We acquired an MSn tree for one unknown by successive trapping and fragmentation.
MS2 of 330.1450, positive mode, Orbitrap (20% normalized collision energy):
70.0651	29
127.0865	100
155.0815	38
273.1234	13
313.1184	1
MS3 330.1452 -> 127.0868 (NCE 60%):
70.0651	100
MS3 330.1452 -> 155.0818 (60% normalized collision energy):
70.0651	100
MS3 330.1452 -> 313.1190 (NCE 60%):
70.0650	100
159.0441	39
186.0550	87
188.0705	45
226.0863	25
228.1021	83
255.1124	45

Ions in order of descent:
C17H20N3O4+ -(C11H9NO3)-> C6H11N2O+
C17H20N3O4+ -(C10H9NO2)-> C7H11N2O2+
C17H20N3O4+ -(H3N)-> C17H17N2O4+
{"adduct": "[M+H]+", "formula": "C17H19N3O4", "smiles": "Cc1cc(=O)oc2cc(NC(=O)C3CCCN3C(=O)CN)ccc12"}
